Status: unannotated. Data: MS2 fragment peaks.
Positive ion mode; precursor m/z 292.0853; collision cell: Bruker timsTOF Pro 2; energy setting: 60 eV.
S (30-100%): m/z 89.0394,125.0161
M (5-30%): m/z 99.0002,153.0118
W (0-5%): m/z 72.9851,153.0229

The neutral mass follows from [M+H]+ as 292.0853 - 1.0073 = 291.0780 Da.
Elemental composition C14H14ClN3O2 (+2.0 ppm, RDBE 9), picked from 46 formulas within 10 ppm.
Product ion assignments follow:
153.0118 C8H6ClO+, loss of C6H9N3O
125.0161 C7H6Cl+, loss of C7H9N3O2; chlorobenzyl
89.0394 C7H5+, loss of C7H10ClN3O2
The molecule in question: 3-chloro-N-[(5-cyclopropyl-1,3,4-oxadiazol-2-yl)methyl]-5-methylbenzamide (C14H14ClN3O2), SMILES Cc1cc(Cl)cc(C(=O)NCc2nnc(C3CC3)o2)c1.
